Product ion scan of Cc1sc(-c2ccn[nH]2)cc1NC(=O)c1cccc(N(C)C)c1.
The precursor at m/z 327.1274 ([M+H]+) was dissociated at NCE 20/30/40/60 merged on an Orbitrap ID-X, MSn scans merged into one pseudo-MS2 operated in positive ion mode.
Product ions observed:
42.0338/22 C2H4N+, 51.0229/4, 65.0385/5, 77.0385/24 C6H5+, 78.0464/8 C6H6+, 79.0541/18 C6H7+, 91.0541/13 C7H7+, 95.0491/16, 104.0495/20 C7H6N+, 105.0447/5, 105.0572/19 C7H7N+, 120.0806/88 C8H10N+, 138.0912/13, 148.0755/100 C9H10NO+, 309.1172/5 C17H17N4S+, 327.1276/6 C17H19N4OS+
